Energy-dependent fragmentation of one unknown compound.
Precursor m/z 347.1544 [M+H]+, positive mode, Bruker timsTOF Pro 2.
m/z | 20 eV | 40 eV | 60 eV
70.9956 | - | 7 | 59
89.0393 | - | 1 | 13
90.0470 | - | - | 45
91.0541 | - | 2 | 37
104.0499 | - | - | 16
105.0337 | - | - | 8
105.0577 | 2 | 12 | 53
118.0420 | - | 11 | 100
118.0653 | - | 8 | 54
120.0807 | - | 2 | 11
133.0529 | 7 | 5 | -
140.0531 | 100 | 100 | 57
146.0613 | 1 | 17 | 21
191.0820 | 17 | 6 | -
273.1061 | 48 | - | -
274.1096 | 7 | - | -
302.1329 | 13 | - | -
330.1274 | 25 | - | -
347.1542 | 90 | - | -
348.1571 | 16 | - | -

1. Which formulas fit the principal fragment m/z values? 330.1274 C17H20N3O2S+, 302.1329 C16H20N3OS+, 273.1061 C15H17N2OS+, 191.0820 C10H11N2O2+, 146.0613 C9H8NO+, 140.0531 C7H10NS+, 120.0807 C8H10N+, 118.0653 C8H8N+
2. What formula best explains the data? C17H22N4O2S
3. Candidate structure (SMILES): CC(C)c1nc(CNCc2ccc(C(=O)NCC(N)=O)cc2)cs1
